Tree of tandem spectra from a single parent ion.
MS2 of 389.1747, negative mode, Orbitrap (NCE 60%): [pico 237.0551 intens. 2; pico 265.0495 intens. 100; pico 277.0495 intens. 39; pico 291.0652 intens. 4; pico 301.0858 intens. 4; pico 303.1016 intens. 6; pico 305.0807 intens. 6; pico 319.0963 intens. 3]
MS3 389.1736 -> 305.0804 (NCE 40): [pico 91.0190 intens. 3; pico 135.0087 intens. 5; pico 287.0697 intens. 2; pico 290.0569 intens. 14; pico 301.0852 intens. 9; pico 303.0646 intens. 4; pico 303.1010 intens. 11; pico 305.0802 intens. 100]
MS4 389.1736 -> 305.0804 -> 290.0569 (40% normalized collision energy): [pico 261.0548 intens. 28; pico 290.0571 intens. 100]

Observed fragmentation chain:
C25H25O4- -(C6H12)-> C19H13O4- -(CH3)-> C18H10O4-
adduct	[M-H]-
formula	C25H26O4
class	Phenylpropanoids and polyketides > Isoflavonoids > Isoflav-2-enes
smiles	CC(C)=CCCC(C)=CCc1cc(-c2coc3cc(O)ccc3c2=O)ccc1O
name	Corylifol A
